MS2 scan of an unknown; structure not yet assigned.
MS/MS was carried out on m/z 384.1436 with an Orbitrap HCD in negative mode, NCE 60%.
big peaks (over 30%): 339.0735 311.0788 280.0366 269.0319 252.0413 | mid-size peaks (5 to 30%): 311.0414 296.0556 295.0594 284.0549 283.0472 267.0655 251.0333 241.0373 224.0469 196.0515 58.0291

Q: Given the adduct [M-H]-, what is the neutral mass? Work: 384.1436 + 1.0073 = 385.1509 Da.
A 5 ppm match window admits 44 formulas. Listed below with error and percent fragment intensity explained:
C15H24N5O5P -1.6 ppm, 93%
C13H24F5NO6 -3.9 ppm, 93%
C21H23NO6 -4.3 ppm, 100%
Given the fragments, C21H23NO6 is the most plausible formula (-4.3 ppm; RDBE 11).
Assign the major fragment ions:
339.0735 C18H13NO6-, loss of C3H9
311.0788 C17H13NO5-, loss of C4H9O
295.0594 C17H11O5-, loss of C4H11NO
267.0655 C16H11O4-, loss of C5H11NO2
252.0413 C15H8O4-, loss of C6H14NO2
251.0333 C15H7O4-, loss of C6H15NO2
224.0469 C14H8O3-, loss of C7H14NO3
58.0291 C2H4NO-, loss of C19H18O5
Substructure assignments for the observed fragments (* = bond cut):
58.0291 *NC(C)=O
Identification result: 3-Desmethylcolchicine (C21H23NO6) with SMILES O(C)c1c(OC)c(O)cc2c1-c1ccc(OC)c(=O)cc1C(NC(C)=O)CC2.
Pathway/superclass/class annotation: Alkaloids > Tyrosine alkaloids
